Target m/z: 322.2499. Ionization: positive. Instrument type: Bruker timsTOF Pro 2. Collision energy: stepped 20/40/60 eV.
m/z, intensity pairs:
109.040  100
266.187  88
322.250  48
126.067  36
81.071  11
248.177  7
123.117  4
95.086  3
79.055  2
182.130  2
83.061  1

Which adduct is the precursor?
[M+H]+
What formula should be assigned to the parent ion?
C18H32N3O2+
Label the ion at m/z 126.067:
C5H8N3O+
Formula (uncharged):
C18H31N3O2
Predicted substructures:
amide; alcohol; pyrazole
In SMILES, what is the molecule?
Cc1cc(C(=O)NC(CCO)C2CCCCC2)nn1C(C)(C)C
